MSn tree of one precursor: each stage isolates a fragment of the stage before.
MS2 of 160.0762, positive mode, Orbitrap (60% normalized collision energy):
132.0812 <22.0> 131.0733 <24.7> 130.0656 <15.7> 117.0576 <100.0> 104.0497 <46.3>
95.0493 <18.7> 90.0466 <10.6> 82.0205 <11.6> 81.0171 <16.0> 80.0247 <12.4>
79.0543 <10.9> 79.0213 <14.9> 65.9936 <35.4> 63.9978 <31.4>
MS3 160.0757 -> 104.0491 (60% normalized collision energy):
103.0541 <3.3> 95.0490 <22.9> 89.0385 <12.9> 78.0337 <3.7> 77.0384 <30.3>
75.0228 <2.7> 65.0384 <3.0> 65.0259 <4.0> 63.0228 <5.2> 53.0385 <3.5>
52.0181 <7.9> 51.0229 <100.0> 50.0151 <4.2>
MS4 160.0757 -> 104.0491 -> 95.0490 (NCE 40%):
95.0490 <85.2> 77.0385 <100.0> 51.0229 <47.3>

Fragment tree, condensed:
C10H10NO+ -(C3H4O)-> C7H6N+
Ionization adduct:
[M+H-H2O]+
Candidate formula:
C10H11NO2
What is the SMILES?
O=C(O)c1ccc2c(c1)CCCN2
